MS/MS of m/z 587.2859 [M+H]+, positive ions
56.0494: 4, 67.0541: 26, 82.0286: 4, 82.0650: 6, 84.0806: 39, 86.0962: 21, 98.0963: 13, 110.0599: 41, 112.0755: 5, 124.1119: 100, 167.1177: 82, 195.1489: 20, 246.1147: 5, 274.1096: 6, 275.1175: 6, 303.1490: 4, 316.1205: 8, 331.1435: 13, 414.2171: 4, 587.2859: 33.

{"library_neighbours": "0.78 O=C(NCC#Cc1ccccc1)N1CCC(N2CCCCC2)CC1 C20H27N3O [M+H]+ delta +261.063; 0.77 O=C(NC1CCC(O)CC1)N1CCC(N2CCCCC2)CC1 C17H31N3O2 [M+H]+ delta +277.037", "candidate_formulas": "C21H45Cl2N10O3P (-0.8 ppm), C33H38N4O6 (-0.9 ppm), C25H41F2N8O2PS (+1.3 ppm), C27H43ClF4N2O5 (-1.8 ppm), C35H40FN2O3P (+4.4 ppm); 233 CHNOPSFCl formulas within 5 ppm", "formula": "C33H38N4O6", "fragments": "167.1177 C9H15N2O+, 124.1119 C8H14N+, 110.0599 C6H8NO+, 84.0806 C5H10N+, 67.0541 C5H7+", "class": "Camptothecins", "np_class": "Alkaloids / Tryptophan alkaloids / Pyrroloquinoline alkaloids", "groups": "lactone, alcohol, tertiary amine, carbamate, benzene ring, pyridine, piperidine", "smiles": "C1CN(C(=O)Oc2ccc3nc4c(c(CC)c3c2)Cn2c-4cc3c(c2=O)COC(=O)C3(O)CC)CCC1N1CCCCC1", "name": "irinotecan", "instrument": "Orbitrap ID-X", "collision_energy": "NCE 20/45/60 merged"}
